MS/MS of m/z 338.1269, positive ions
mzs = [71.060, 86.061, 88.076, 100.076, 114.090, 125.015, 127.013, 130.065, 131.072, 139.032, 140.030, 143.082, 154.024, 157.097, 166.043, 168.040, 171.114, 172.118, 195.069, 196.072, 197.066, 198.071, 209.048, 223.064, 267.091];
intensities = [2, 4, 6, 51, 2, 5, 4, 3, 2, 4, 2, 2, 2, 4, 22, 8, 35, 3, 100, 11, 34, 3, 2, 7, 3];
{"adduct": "[M+H]+", "formula": "C16H20ClN3O3", "fragments": "223.064 C11H12ClN2O+; 195.069 C10H12ClN2+; 171.114 C8H15N2O2+; 166.043 C9H9ClN+; 157.097 C7H13N2O2+; 125.015 C7H6Cl+; 100.076 C5H10NO+; 88.076 C4H10NO+", "groups": "amide; lactam; tertiary amine; benzene ring; piperazine; morpholine; aryl chloride", "smiles": "O=C1NCCN(CC(=O)N2CCOCC2)C1c1ccccc1Cl", "instrument": "Bruker timsTOF Pro 2", "collision_energy": "40 eV", "ccs": "175.1"}
